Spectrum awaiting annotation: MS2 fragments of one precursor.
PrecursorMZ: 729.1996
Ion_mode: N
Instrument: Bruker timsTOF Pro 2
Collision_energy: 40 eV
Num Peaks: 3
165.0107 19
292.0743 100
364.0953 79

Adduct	[2M-H]-
Formula	C18H20ClNO5
Smiles	Cc1c(C(=O)N(CCC(=O)O)C2CCOCC2)oc2ccc(Cl)cc12
Name	3-[1-(5-chloro-3-methyl-1-benzofuran-2-yl)-N-(oxan-4-yl)formamido]propanoic acid
